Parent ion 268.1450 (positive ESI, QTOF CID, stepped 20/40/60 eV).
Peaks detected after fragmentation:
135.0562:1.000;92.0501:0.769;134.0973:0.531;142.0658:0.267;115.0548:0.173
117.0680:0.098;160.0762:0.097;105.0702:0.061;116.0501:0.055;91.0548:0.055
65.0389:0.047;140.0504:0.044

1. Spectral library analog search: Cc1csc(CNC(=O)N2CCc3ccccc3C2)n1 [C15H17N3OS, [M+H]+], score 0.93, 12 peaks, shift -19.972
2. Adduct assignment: [M+H]+
3. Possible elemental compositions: C8H19ClFN7 (+1.0 ppm), C16H17N3O (+2.1 ppm), C13H18FN3O2 (-2.2 ppm), C9H14FN9 (+7.9 ppm); 11 CHNOPSFCl formulas within 10 ppm
4. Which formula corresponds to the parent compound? C16H17N3O
5. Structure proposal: O=C(NCc1ccccn1)N1CCc2ccccc2C1
6. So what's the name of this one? N-[(pyridin-2-yl)methyl]-1,2,3,4-tetrahydroisoquinoline-2-carboxamide
